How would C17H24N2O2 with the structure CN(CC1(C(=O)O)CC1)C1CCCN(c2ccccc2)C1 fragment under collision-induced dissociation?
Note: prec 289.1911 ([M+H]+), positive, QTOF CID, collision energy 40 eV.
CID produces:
Big peaks [over 30%] | 160.113 [C11H14N+]
Mid-size peaks [5 to 30%] | 104.050 [C7H6N+], 132.081 [C9H10N+], 158.097 [C11H12N+]
Small peaks [up to 5%] | 77.039 [C6H5+], 106.066 [C7H8N+], 118.066 [C8H8N+], 130.066 [C9H8N+]
CCS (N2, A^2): 167.4
